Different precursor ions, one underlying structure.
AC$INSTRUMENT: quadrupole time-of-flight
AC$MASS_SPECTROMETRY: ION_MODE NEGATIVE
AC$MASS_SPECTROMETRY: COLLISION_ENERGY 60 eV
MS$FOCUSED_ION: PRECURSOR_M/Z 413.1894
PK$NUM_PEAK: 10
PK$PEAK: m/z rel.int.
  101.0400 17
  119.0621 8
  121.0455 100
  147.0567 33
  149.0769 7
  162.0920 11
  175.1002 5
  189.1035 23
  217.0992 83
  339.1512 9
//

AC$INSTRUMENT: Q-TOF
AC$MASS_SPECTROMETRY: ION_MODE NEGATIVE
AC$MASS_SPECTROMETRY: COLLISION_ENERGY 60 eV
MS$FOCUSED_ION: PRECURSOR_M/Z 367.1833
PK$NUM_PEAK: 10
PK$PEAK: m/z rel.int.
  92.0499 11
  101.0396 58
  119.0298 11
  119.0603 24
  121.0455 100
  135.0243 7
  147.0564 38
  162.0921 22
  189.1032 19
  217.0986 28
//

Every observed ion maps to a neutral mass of 368.1912 from 413.1894 as [M+HCOO]-; 368.1906 from 367.1833 as [M-H]-.
{"formula": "C22H25FN2O2", "fragments": "from the [M-H]- precursor, 217.0986 C12H13N2O2-; 147.0564 C8H7N2O-; 121.0455 C8H6F-; 119.0603 C7H7N2-; 101.0396 C8H5-", "smiles": "C(=O)(Nc1cccc(CNC(=O)C2(c3cccc(F)c3)CCC2)c1)C(C)C", "name": "1-(3-fluorophenyl)-N-{[3-(2-methylpropanamido)phenyl]methyl}cyclobutane-1-carboxamide"}
